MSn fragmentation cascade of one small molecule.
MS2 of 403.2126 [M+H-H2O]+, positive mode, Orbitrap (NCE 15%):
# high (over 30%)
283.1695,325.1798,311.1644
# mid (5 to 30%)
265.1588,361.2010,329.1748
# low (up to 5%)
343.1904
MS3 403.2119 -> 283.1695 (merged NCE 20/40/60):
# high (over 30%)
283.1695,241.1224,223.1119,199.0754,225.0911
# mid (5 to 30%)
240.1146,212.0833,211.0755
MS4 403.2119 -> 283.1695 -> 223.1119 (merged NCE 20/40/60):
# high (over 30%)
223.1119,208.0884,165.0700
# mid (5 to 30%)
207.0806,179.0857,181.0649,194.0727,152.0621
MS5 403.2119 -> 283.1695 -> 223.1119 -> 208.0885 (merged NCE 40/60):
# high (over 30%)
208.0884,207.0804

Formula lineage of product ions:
C23H31O6+ -(C4H8O4)-> C19H23O2+ -(C3H8O)-> C16H15O+ -(CH3)-> C15H12O+
FORMULA: C23H32O7
SMILES: COC(=O)C1(C)CCC(O)C2(C)c3cc(O)c(C(C)C)cc3C(O)C(OC(C)=O)C12
